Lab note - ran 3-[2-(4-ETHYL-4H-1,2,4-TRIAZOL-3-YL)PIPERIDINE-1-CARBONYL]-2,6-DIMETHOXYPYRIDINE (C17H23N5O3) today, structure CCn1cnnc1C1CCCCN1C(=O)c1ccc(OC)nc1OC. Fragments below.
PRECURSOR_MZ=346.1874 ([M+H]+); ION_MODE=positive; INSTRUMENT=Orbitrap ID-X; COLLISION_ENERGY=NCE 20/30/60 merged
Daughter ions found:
346.1869 <21> = C17H24N5O3+
249.1233 <7> = C13H17N2O3+
184.0602 <3>
166.0496 <100> = C8H8NO3+
136.0389 <7> = C7H6NO2+
98.0709 <6> = C4H8N3+
85.0280 <5>
70.0396 <2> = C2H4N3+
